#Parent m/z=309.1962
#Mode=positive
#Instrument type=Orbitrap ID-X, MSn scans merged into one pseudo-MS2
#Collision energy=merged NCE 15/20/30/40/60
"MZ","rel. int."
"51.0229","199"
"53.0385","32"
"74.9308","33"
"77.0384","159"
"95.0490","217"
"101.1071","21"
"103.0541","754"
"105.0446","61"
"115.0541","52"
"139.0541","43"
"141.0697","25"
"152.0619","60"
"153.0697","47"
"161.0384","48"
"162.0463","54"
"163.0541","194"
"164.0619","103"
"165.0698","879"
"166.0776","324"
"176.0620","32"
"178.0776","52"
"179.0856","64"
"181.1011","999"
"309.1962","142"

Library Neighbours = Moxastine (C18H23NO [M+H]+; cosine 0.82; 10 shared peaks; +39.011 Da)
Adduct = [M+H]+
Neutral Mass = 308.1889
Candidate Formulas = C20H24N2O (+0.2 ppm), C12H26ClFN6 (-0.7 ppm), C12H28N4O3S (+2.3 ppm), C17H25FN2O2 (-3.5 ppm), C15H24F4N2 (+4.4 ppm); 6 CHNOPSFCl formulas within 5 ppm
Formula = C20H24N2O
Fragments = 181.1011 C14H13+, 166.0776 C13H10+, 165.0698 C13H9+, 164.0619 C13H8+, 163.0541 C13H7+, 103.0541 C8H7+, 77.0384 C6H5+, 51.0229 C4H3+
Diagnostic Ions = 77.0384 = phenyl
Smiles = CN1CCN(C(=O)C(C)(c2ccccc2)c2ccccc2)CC1
